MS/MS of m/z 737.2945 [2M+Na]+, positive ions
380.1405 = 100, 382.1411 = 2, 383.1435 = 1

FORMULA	C19H23N3O2S
FRAGMENTS	380.1405 C19H23N3NaO2S+
INSTRUMENT	Bruker timsTOF Pro 2
COLLISION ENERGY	stepped 20/40/60 eV
